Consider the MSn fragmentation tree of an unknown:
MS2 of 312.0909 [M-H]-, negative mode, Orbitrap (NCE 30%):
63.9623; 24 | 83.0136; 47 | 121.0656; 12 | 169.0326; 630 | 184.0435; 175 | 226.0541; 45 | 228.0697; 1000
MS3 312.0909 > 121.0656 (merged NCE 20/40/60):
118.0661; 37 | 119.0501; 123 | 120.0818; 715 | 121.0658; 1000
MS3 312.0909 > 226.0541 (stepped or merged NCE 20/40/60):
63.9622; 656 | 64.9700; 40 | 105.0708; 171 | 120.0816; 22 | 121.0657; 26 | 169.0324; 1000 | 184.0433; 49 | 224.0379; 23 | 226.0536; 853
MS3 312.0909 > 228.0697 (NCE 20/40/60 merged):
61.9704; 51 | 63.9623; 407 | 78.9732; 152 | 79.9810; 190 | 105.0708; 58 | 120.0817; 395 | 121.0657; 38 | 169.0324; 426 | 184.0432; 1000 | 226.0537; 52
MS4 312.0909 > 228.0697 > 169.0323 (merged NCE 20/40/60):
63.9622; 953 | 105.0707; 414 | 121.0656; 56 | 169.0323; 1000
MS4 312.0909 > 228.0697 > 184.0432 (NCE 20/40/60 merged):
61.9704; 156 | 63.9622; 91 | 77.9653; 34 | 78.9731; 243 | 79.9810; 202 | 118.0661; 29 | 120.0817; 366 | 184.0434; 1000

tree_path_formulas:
C14H18NO5S- -(C4H6O2)-> C10H12NO3S-
C14H18NO5S- -(C4H4O2)-> C10H14NO3S- -(C2H5NO)-> C8H9O2S-
C14H18NO5S- -(C4H4O2)-> C10H14NO3S- -(C2H4O)-> C8H10NO2S-
formula	C14H19NO5S
smiles	Cc1ccc(S(=O)(=O)N2CCOC(CC(=O)O)C2)cc1C
